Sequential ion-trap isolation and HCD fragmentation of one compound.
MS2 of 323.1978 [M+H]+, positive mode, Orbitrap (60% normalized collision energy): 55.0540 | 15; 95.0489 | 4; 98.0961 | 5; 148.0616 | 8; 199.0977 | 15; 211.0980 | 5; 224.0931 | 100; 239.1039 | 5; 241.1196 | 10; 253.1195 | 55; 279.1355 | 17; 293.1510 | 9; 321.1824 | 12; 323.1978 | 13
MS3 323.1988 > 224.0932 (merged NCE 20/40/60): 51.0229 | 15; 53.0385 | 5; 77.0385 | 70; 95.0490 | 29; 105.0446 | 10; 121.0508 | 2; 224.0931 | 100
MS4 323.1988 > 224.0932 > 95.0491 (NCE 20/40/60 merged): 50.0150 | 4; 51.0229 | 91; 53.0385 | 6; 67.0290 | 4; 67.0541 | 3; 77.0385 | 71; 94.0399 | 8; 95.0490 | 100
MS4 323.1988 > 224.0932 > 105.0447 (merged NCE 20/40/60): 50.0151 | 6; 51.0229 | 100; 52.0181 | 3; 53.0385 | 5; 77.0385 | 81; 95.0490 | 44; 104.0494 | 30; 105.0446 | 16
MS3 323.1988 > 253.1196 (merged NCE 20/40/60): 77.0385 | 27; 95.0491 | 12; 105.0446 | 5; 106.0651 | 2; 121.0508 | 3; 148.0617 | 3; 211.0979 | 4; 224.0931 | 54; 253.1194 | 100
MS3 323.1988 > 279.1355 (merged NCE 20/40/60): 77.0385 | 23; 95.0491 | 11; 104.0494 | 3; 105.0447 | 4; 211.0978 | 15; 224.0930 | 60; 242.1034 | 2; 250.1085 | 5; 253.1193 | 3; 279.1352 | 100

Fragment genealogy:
C18H23N6+ -(C6H13N)-> C12H10N5+
C18H23N6+ -(C5H10)-> C13H13N6+
C18H23N6+ -(C3H8)-> C15H15N6+
Formula	C18H22N6
Smiles	CC1CCN(c2nc(Nc3ccccc3)c3cnn(C)c3n2)CC1
Name	1-methyl-6-(4-methylpiperidin-1-yl)-N-phenyl-1H-pyrazolo[3,4-d]pyrimidin-4-amine
